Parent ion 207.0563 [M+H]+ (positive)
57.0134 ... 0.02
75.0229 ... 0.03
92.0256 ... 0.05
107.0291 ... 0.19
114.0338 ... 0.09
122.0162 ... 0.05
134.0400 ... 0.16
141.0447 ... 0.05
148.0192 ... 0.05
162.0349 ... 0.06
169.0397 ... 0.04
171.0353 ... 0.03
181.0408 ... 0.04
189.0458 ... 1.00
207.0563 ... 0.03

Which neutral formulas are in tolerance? C10H7FN2O2 (-0.6 ppm), C11H11O2P (-3.1 ppm), C5H8ClFN6 (+3.5 ppm), C12H11ClO (-4.0 ppm), C13H6N2O (+4.9 ppm); 6 CHNOPSFCl formulas within 5 ppm
Which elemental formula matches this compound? C10H7FN2O2
Can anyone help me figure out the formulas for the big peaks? 189.0458 C10H6FN2O+; 171.0353 C10H4FN2+; 169.0397 C10H5N2O+; 141.0447 C9H5N2+; 122.0162 C7H3FO+; 107.0291 C7H4F+; 92.0256 C6H4O+
Proposed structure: O=C(O)c1c(F)cccc1-n1cccn1
Annotated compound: 2-fluoro-6-(1H-pyrazol-1-yl)benzoic acid
MS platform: Orbitrap ID-X, MSn scans merged into one pseudo-MS2
CE: NCE 15/20/40/60 merged
